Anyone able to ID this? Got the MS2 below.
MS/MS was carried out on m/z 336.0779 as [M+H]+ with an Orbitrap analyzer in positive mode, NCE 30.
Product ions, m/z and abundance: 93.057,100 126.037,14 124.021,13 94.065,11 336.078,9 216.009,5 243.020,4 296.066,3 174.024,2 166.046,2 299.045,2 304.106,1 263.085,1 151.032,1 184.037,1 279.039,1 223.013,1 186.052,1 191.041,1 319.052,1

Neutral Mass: 335.0704
Precursor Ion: C16H13F3N3S+
Fragments: 126.037 C6H8NS+, 124.021 C6H6NS+, 93.057 C6H7N+
Formula: C16H12F3N3S
Rdbe: 11
Groups: aniline nitrogen, nitrile, thioether, benzene ring, trifluoromethyl
Smiles: N#CC(=C(N)Sc1ccc(N)cc1)c1ccccc1C(F)(F)F
